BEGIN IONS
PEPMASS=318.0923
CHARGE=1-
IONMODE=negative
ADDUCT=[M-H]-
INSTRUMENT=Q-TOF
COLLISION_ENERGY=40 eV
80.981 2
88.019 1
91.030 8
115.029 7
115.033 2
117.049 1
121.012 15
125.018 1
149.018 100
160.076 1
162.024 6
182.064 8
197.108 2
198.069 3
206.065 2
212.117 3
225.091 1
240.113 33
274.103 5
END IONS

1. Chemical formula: C15H17N3O3S
2. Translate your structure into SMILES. CC1CCN(C(=O)c2ccc(-c3cc[nH]n3)s2)C(C(=O)O)C1
